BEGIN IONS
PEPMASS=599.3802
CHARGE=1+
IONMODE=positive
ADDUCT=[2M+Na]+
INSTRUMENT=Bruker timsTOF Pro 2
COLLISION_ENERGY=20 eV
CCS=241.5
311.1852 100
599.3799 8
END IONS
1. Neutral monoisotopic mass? 288.1950
2. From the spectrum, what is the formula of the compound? C16H24N4O
